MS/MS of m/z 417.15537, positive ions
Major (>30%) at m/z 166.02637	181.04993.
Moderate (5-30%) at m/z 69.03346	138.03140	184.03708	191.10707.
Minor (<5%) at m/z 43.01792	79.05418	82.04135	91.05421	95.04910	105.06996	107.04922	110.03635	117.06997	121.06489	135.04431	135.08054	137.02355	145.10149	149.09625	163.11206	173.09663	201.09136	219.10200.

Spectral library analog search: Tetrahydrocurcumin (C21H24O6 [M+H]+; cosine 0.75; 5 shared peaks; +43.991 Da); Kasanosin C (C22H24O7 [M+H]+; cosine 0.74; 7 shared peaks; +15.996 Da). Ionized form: [M+H]+. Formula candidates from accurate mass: C18H21ClN8O2 (+1.2 ppm), C22H24O8 (+2.3 ppm), C18H23F3N4O2S (-3.1 ppm), C10H25ClF4N8OS (-3.8 ppm); 89 CHNOPSFCl formulas within 5 ppm. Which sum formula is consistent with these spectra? C22H24O8. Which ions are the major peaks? 191.10707 C12H15O2+; 184.03708 C8H8O5+; 181.04993 C9H9O4+; 166.02637 C8H6O4+; 138.03140 C7H6O3+; 110.03635 C6H6O2+; 79.05418 C6H7+; 69.03346 C4H5O+. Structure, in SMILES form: CC=CC1=CC2=C(CO1)C(=O)C(C)(O)C(OC(=O)c1c(O)cc(OC)c(O)c1C)C2. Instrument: Orbitrap ID-X. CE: NCE 60%.
